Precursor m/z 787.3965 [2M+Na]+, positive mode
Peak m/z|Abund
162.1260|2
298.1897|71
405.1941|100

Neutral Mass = 382.2039
Formula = C18H30N4O3S
Smiles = CN(C(=O)C1c2cnn(C)c2CCN1S(C)(=O)=O)C1CCC(C)(C)CC1
Instrument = Bruker timsTOF Pro 2
Collision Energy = 60 eV
Ccs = 267.6
